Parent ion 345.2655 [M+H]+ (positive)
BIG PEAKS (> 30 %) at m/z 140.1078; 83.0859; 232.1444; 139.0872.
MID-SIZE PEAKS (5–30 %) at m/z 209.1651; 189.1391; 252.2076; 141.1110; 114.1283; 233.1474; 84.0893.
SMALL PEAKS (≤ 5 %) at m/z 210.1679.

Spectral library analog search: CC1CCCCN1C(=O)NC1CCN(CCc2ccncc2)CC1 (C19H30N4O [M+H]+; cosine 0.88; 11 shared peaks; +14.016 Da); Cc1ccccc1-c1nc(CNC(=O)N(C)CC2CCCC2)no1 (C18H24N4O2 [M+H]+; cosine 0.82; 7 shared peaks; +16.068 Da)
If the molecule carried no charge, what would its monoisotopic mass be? 344.2576
Give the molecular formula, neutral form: C20H32N4O
Annotated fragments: 232.1444 C13H18N3O+; 140.1078 C8H14NO+; 83.0859 C6H11+
What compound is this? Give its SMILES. CN(C(=O)NC1CCN(CCc2ccncc2)CC1)C1CCCCC1
Instrument: Bruker timsTOF Pro 2
Which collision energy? 40 eV
CCS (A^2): 184.5
